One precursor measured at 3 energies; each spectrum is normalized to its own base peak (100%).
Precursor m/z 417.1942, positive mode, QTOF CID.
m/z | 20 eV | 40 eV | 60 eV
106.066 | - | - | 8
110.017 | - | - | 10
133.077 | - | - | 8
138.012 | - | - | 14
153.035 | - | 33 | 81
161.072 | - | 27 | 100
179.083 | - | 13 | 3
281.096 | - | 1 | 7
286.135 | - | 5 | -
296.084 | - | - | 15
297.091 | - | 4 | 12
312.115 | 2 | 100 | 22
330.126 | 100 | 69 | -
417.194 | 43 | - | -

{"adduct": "[M+H]+", "fragments": "330.126 C17H17FN3O3+, 312.115 C17H15FN3O2+, 296.084 C16H11FN3O2+, 153.035 C8H6FO2+", "formula": "C21H25FN4O4", "name": "2-fluoro-6-methoxy-N-{[3-(morpholine-4-carbonyl)-4H,5H,6H,7H-pyrazolo[1,5-a]pyridin-5-yl]methyl}benzamide", "smiles": "COc1cccc(F)c1C(=O)NCC1CCn2ncc(C(=O)N3CCOCC3)c2C1"}
